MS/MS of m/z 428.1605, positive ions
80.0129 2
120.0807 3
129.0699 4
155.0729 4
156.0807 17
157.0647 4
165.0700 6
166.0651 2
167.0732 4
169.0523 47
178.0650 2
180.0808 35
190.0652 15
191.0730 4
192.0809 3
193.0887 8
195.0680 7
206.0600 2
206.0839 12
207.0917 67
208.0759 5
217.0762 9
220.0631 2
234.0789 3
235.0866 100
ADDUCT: [M+H]+
FORMULA: C25H21N3O4
PRECURSOR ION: C25H22N3O4+
FRAGMENTS: 235.0866 C15H11N2O+; 217.0762 C15H9N2+; 207.0917 C14H11N2+; 206.0839 C14H10N2+; 169.0523 C11H7NO+; 129.0699 C10H9+; 120.0807 C8H10N+
DIAGNOSTIC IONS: 120.0807 = phenylalanine immonium
RDBE: 17
SMILES: O=C(Cn1nc(-c2cccc3ccccc23)ccc1=O)NC(Cc1ccccc1)C(=O)O
INSTRUMENT: Orbitrap ID-X
COLLISION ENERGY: 60% (normalized)
